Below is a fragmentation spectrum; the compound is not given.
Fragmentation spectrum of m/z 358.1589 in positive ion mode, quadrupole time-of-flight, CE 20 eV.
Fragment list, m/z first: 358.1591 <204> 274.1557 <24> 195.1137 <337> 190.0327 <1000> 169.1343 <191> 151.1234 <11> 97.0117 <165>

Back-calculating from [M+H]+, 358.1589 - 1.0073 yields a neutral mass of 357.1516 Da.
Formula: C19H23N3O2S, +1.5 ppm, RDBE 10 (one of 68 candidates at 10 ppm).
Here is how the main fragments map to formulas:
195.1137 C10H15N2O2+, loss of C9H9NS
190.0327 C10H8NOS+, loss of C9H16N2O
169.1343 C9H17N2O+, loss of C10H7NOS
97.0117 C5H5S+, loss of C14H19N3O2
Portions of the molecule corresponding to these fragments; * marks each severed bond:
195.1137 *C(=O)N1CCC(N2CCCC2=O)CC1
190.0327 *C(=O)c1cccn1Cc1cccs1
169.1343 *N1CCC(N2CCCC2=O)CC1
97.0117 *Cc1cccs1
These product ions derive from O=C(c1cccn1Cc1cccs1)N1CCC(N2CCCC2=O)CC1, molecular formula C19H23N3O2S.
Be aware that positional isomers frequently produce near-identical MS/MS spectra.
